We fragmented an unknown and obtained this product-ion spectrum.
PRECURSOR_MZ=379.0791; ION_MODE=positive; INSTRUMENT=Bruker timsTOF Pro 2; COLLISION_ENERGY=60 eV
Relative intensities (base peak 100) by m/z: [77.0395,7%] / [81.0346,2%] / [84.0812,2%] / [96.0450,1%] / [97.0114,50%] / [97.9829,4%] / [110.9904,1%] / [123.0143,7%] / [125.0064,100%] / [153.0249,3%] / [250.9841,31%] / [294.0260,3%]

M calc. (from [M+H]+): 379.0791 - 1.0073 = 378.0718 Da
Elemental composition C17H18N2O4S2 (+2.7 ppm, RDBE 10), picked from 175 formulas within 10 ppm.
Diagnostic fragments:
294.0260 C13H12NO3S2+, loss of C4H7NO
250.9841 C11H7O3S2+, loss of C6H12N2O
153.0249 C7H7NOS+, loss of C10H12NO3S
125.0064 C6H5OS+, loss of C11H14N2O3S
123.0143 C6H5NS+, loss of C11H14NO4S
97.0114 C5H5S+, loss of C12H14N2O4S
77.0395 C6H5+, loss of C11H14N2O4S2; phenyl
Fragmentation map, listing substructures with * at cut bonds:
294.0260 *CCN(*)C(=O)c1ccc(S(=O)(=O)c2ccccc2)s1
250.9841 *C(=O)c1ccc(S(=O)(=O)c2ccccc2)s1
77.0395 *c1ccccc1
These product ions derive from CC1(C)C(=O)NCCN1C(=O)c1ccc(S(=O)(=O)c2ccccc2)s1, molecular formula C17H18N2O4S2.
